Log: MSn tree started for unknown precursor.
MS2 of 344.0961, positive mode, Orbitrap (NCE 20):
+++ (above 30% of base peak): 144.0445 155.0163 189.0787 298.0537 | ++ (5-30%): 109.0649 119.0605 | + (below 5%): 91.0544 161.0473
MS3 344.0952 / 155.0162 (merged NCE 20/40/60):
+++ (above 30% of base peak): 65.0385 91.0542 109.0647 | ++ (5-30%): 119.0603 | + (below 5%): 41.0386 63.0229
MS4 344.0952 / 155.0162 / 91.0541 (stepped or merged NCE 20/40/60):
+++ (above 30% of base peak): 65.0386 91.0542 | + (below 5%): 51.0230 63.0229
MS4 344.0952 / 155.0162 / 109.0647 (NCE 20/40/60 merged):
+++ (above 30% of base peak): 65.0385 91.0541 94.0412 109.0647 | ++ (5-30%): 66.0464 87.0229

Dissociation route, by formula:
C18H18NO4S+, minus C11H11NO2 gives C7H7O2S+, minus O2S gives C7H7+
- What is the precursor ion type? [M+H]+
- Which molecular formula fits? C18H17NO4S
- Compound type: Indoles and derivatives / Indolecarboxylic acids and derivatives
- Name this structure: NOD-IN-1
- Identify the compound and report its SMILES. CCOC(=O)c1cc2ccccc2n1S(=O)(=O)c1ccc(C)cc1
